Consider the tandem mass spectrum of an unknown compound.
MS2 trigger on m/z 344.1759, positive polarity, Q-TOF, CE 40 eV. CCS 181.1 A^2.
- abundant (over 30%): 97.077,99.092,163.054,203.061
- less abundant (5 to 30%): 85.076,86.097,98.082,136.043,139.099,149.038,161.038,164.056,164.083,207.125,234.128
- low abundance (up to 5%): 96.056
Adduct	[M+H]+
Neutral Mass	343.1678
Formula	C14H25N5O3S
Rdbe	5
Smiles	CCN(CC)S(=O)(=O)N1CCN(Cc2noc(C3CC3)n2)CC1
Name	4-[(5-cyclopropyl-1,2,4-oxadiazol-3-yl)methyl]-N,N-diethylpiperazine-1-sulfonamide
